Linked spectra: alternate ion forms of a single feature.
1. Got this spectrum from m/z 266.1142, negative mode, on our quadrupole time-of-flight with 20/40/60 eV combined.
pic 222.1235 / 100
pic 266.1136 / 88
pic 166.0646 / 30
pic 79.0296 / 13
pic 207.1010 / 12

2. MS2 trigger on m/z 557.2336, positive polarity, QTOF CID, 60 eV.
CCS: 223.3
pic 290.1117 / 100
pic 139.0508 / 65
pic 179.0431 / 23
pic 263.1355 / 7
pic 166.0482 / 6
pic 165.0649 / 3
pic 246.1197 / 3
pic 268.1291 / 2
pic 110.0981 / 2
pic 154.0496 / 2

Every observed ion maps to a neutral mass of 267.1215 from 266.1142 as [M-H]-; 267.1222 from 557.2336 as [2M+Na]+.
Suggest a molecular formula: C12H17N3O4. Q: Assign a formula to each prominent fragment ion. from the [2M+Na]+ precursor, 290.1117 C12H17N3NaO4+; 166.0482 C6H9NNaO3+; 165.0649 C8H9N2O2+; 139.0508 C6H7N2O2+. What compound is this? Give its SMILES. OC(=O)C1CCCN(C(=O)c2cc(OC)n(C)n2)C1.
